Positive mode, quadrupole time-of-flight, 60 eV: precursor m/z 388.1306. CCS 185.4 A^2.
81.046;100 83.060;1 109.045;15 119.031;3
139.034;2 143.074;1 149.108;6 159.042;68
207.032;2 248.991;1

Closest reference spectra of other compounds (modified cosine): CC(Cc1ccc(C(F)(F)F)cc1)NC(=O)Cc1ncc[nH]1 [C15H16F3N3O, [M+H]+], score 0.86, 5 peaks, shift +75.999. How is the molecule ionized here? [M+H]+. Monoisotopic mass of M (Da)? 387.1228. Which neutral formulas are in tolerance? C17H20F3N3O2S (+1.3 ppm), C15H31ClNO2PS2 (+2.8 ppm), C21H20F2NO2P (+8.7 ppm); 132 CHNOPSFCl formulas within 10 ppm. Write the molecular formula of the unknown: C17H20F3N3O2S. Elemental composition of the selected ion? C17H21F3N3O2S+. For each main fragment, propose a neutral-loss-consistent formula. 159.042 C8H6F3+; 109.045 C7H6F+. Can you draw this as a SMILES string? O=S(=O)(Cc1cccc(C(F)(F)F)c1)NCc1ccn(C2CCCC2)n1.
